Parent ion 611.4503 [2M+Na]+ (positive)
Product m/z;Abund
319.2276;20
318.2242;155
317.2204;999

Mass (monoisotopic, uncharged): 294.2307
MolecularFormula: C17H30N2O2
RDB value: 4
Instrument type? Bruker timsTOF Pro 2
Which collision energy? 60 eV
Collision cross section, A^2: 260.3
